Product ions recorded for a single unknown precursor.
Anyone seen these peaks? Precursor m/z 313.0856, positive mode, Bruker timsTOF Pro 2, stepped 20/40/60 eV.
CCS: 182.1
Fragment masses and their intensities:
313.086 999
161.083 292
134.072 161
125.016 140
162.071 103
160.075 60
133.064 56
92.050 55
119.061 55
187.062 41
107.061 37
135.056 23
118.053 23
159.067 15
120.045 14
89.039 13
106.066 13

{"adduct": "[M+H]+", "formula": "C16H13ClN4O", "groups": "amide, benzene ring, aryl chloride", "name": "2-(3-chlorophenyl)-N-[4-(4H-1,2,4-triazol-3-yl)phenyl]acetamide", "smiles": "O=C(Cc1cccc(Cl)c1)Nc1ccc(-c2nnc[nH]2)cc1"}
